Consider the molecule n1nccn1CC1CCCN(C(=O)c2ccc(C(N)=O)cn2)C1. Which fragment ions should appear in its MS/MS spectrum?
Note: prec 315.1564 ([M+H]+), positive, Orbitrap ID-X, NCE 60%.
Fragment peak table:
strong (>30%): 139.0500 78.0335
medium (5-30%): 44.0130 203.0927 167.0450
weak (<5%): 79.0539 96.0804 82.0649 56.0493
